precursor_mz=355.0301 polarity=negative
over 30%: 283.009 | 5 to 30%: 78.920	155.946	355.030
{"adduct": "[M-H]-", "neutral_mass": "356.0372", "formula": "C14H17BrN2O4", "fragments": "283.009 C11H12BrN2O2-; 155.946 C5H3BrN-; 78.920 Br-", "diagnostic_ions": "78.920 = bromide", "smiles": "O=C(O)CCN(CC1CCCO1)C(=O)c1ccncc1Br", "instrument": "Bruker timsTOF Pro 2", "collision_energy": "20 eV", "ccs": "172.0"}
